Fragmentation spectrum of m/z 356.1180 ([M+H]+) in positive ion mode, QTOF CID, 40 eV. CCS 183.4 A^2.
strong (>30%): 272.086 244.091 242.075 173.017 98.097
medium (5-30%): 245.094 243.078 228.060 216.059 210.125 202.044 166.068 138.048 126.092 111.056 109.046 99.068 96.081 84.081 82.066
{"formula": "C16H19ClFN3O3", "groups": "tertiary amine, benzene ring, morpholine, aryl fluoride, aryl chloride", "smiles": "Cc1noc(C2CN(CCOc3ccc(F)cc3Cl)CC(C)O2)n1"}
